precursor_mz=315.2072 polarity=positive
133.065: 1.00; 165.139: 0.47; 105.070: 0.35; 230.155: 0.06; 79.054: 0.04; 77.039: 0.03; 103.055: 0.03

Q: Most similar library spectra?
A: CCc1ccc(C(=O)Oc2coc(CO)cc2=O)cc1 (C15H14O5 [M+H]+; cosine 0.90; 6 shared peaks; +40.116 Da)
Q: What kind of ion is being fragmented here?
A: [M+H]+
Q: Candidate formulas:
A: C14H29F3N2S (-1.4 ppm), C19H26N2O2 (+1.6 ppm), C17H31O3P (-3.7 ppm), C18H31ClO2 (-4.2 ppm); 18 CHNOPSFCl formulas within 10 ppm
Q: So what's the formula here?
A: C19H26N2O2
Q: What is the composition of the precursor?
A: C19H27N2O2+
Q: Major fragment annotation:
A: 165.139 C10H17N2+, 133.065 C9H9O+, 105.070 C8H9+
Q: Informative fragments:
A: 77.039 = phenyl
Q: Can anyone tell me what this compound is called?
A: 1-{[1-(3,4-dimethylbenzoyl)piperidin-2-yl]methyl}pyrrolidin-2-one
Q: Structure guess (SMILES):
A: Cc1ccc(C(=O)N2CCCCC2CN2CCCC2=O)cc1C
Q: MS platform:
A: Bruker timsTOF Pro 2
Q: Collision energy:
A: 40 eV
Q: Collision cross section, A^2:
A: 178.2
